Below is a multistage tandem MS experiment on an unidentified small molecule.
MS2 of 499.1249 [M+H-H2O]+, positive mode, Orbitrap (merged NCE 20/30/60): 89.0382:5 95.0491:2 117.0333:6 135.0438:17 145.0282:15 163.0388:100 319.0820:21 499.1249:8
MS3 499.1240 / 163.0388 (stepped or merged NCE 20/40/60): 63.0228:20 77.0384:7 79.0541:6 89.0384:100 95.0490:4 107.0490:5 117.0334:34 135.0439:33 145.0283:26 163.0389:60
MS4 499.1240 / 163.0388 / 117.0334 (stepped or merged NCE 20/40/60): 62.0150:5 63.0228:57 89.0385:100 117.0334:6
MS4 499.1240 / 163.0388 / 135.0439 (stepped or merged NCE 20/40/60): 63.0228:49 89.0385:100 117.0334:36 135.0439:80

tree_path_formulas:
C25H23O11+, minus C16H16O8 gives C9H7O3+, minus CH2O2 gives C8H5O+
C25H23O11+, minus C16H16O8 gives C9H7O3+, minus CO gives C8H7O2+
- Identify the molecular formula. C25H24O12
- Biosynthetic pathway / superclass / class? Shikimates and Phenylpropanoids / Phenylpropanoids (C6-C3)
- Can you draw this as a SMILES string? C1C(OC(=O)C=Cc2ccc(O)c(O)c2)C(O)C(OC(=O)C=Cc2ccc(O)c(O)c2)CC1(O)C(=O)O
- Identified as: Dicaffeoylquinic acid
